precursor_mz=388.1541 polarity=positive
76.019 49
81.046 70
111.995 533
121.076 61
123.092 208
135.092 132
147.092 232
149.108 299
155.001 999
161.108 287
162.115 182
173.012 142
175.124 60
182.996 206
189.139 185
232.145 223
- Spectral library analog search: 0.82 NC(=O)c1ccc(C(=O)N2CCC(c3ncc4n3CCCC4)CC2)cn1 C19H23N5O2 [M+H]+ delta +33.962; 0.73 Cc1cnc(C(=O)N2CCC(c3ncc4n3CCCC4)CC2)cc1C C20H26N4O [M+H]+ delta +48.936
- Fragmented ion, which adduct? [M+H]+
- Neutral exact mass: 387.1462
- Suggest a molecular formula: C19H22ClN5O2
- Substructures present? amide, pyridine, piperidine, imidazole, aryl chloride
- SMILES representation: n1cc2n(c1C1CCN(C(=O)c3ncc(C(N)=O)cc3Cl)CC1)CCCC2
- Compound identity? 5-chloro-6-(4-{5H,6H,7H,8H-imidazo[1,5-a]pyridin-3-yl}piperidine-1-carbonyl)pyridine-3-carboxamide
- Which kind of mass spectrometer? Bruker timsTOF Pro 2
- Collision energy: 60 eV
- CCS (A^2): 192.8
